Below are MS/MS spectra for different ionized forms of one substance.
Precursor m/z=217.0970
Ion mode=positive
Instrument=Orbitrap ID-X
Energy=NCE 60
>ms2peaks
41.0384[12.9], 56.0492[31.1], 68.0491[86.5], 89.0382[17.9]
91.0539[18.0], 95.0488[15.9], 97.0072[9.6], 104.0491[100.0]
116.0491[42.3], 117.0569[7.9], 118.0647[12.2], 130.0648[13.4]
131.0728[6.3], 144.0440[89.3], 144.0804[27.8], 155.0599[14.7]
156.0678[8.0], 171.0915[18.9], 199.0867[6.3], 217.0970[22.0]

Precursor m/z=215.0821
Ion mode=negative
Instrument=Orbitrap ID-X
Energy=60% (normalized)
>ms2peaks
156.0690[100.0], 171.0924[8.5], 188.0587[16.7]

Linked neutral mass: 216.0897 from 217.0970 as [M+H]+; 216.0894 from 215.0821 as [M-H]-
Question: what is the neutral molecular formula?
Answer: C12H12N2O2
Question: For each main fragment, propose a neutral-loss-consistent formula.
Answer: from the [M+H]+ precursor, 199.0867 C12H11N2O+; 171.0915 C11H11N2+; 156.0678 C10H8N2+; 155.0599 C10H7N2+
Question: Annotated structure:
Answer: CCc1[nH]c(-c2ccccc2)nc1C(=O)O
